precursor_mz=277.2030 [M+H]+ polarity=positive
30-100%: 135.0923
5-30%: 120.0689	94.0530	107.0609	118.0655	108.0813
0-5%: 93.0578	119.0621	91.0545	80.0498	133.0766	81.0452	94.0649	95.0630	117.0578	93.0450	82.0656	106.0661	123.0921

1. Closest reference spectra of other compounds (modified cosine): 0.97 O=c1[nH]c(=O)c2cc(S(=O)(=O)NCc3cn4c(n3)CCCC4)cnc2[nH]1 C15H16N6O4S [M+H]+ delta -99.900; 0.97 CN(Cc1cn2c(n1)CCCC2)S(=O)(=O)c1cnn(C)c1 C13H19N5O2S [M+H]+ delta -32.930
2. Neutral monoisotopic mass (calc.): 276.1950
3. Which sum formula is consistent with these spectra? C15H24N4O
4. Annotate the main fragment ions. 135.0923 C8H11N2+, 120.0689 C7H8N2+, 119.0621 C7H7N2+, 118.0655 C8H8N+, 108.0813 C7H10N+, 107.0609 C6H7N2+, 94.0530 C5H6N2+, 93.0578 C6H7N+
5. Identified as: 3-(cyclopentylmethyl)-1-({5H,6H,7H,8H-imidazo[1,2-a]pyridin-2-yl}methyl)urea
6. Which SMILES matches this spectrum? O=C(NCc1cn2c(n1)CCCC2)NCC1CCCC1
7. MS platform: Bruker timsTOF Pro 2
8. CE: 60 eV
9. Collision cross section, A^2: 174.7
